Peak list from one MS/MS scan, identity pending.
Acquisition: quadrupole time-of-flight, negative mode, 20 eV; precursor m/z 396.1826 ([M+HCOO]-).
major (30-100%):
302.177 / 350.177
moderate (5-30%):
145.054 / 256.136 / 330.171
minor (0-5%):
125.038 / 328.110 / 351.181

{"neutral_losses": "CH2O2 (formic acid from the adduct) to 350.177", "formula": "C19H26FNO4", "smiles": "CCOC1CC(NC(=O)COc2cc(C)ccc2F)C12CCOCC2"}
